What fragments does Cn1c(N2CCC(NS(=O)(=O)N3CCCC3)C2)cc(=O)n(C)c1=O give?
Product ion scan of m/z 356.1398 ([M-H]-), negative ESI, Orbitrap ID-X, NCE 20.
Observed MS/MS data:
356.1404  100 C14H22N5O4S-, 221.1045  19 C10H13N4O2-, 149.0388  18 C4H9N2O2S-, 91.9808  7 CH2NO2S-, 178.0619  5 C8H8N3O2-, 64.9701  3 HO2S-
